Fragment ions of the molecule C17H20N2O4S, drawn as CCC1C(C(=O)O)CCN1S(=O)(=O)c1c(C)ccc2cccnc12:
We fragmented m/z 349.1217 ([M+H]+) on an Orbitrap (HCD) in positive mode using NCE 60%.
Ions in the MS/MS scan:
ions <- data.frame(mz = c(96.0805, 114.0547, 115.0540, 141.0572, 142.0650, 143.0727, 158.0599, 160.0215),
  relInt = c(2, 4, 11, 7, 100, 2, 10, 2),
  annotation = c("C6H10N+", "C5H8NO2+", NA, NA, "C10H8N+", "C10H9N+", NA, "C9H6NS+"))
